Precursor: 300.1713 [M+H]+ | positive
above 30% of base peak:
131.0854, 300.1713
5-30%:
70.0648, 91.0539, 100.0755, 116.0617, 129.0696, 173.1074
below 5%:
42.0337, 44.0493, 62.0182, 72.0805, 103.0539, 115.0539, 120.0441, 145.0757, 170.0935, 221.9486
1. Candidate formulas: C12H24F3N3S (-0.9 ppm), C8H23FN7O2P (+1.8 ppm), C17H21N3O2 (+2.2 ppm), C15H26NO3P (-3.4 ppm), C16H26ClNO2 (-4.0 ppm); 11 CHNOPSFCl formulas within 5 ppm
2. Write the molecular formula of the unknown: C17H21N3O2
3. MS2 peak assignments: 173.1074 C11H13N2+, 131.0854 C10H11+, 129.0696 C10H9+, 116.0617 C9H8+, 100.0755 C5H10NO+, 91.0539 C7H7+, 72.0805 C4H10N+, 70.0648 C4H8N+
4. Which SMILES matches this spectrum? CN1CCOC(c2nc(Cc3ccc4c(c3)CCC4)no2)C1
5. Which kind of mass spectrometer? Orbitrap ID-X
6. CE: merged NCE 20/30/60
